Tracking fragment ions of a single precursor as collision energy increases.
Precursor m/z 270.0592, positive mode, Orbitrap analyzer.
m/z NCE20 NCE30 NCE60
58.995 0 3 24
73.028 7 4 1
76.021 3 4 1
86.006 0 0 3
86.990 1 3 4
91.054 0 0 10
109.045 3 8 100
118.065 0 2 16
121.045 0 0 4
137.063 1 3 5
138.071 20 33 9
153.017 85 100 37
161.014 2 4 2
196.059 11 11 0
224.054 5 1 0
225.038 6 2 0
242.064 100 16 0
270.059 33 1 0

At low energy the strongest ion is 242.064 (C11H13FNO2S+), but at high energy 109.045 (C7H6F+) outgrows it.
Q: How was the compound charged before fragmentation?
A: [M+H]+
Q: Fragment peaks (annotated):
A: 242.064 C11H13FNO2S+; 196.059 C10H11FNS+; 153.017 C8H6FS+; 138.071 C8H9FN+; 118.065 C8H8N+; 109.045 C7H6F+; 58.995 C2H3S+
Q: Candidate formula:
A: C12H12FNO3S
Q: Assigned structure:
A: O=C(O)C1CSC(Cc2ccc(F)cc2)C(=O)N1
